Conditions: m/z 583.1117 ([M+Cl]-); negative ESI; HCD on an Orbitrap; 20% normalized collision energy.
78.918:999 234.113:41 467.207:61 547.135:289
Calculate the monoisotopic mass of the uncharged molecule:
548.1423
Suggest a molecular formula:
C28H29BrN4O3
Diagnostic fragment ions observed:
78.918 = bromide
Hydrogen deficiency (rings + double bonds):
16
Elucidated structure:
CCOC(=O)C(Cc1ccc(Nc2nccc3ccncc23)cc1)NC1=C(Br)C(=O)C12CCCCC2
Name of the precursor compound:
Zaurategrast ethyl ester
